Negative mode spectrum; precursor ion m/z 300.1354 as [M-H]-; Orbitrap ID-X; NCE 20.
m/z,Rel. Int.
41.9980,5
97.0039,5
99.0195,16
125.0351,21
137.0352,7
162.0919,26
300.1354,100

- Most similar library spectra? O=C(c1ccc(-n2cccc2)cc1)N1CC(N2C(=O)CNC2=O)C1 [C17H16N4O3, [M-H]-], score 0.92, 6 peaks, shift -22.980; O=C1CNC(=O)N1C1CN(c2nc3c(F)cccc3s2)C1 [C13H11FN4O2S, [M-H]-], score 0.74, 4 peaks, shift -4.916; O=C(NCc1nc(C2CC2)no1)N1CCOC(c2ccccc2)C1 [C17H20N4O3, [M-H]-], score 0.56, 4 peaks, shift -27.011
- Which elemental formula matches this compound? C16H19N3O3
- Main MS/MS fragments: 162.0919 C10H12NO-; 137.0352 C6H5N2O2-; 125.0351 C5H5N2O2-; 99.0195 C3H3N2O2-; 97.0039 C3HN2O2-; 41.9980 CNO-
- Any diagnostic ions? 41.9980 = cyanate
- Propose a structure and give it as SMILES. CCCc1ccc(C(=O)N2CC(N3C(=O)CNC3=O)C2)cc1
- Name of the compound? 3-[1-(4-propylbenzoyl)azetidin-3-yl]imidazolidine-2,4-dione
